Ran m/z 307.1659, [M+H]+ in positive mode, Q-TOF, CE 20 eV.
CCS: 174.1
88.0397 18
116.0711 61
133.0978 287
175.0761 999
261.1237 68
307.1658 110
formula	C16H22N2O4
fragments	261.1237 C14H17N2O3+; 175.0761 C11H11O2+; 133.0978 C5H13N2O2+; 116.0711 C5H10NO2+
rdbe	7
smiles	c1(O)cc2c(cc1C(=O)NCCNC(=O)OCC)CCCC2
